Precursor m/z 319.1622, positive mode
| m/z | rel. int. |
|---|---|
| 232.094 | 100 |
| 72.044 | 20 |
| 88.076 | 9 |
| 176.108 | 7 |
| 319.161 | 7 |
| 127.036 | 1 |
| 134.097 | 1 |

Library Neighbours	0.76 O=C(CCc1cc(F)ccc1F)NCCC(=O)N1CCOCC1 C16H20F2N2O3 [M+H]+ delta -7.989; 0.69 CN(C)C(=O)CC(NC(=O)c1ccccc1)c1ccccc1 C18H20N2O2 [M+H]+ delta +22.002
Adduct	[M+H]+
Candidate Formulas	C10H22ClF3N6 (+0.8 ppm), C18H20F2N2O (+1.7 ppm), C16H25F2O2P (-3.5 ppm), C11H23N6O3P (-6.3 ppm), C13H23FN4O2S (+7.4 ppm); 32 CHNOPSFCl formulas within 10 ppm
Formula	C18H20F2N2O
Fragments	232.094 C14H12F2N+, 176.108 C11H14NO+, 88.076 C4H10NO+, 72.044 C3H6NO+
Smiles	CN(C)C(=O)CC(NCc1cc(F)cc(F)c1)c1ccccc1
Instrument	Bruker timsTOF Pro 2
Collision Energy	20 eV
Ccs	176.7
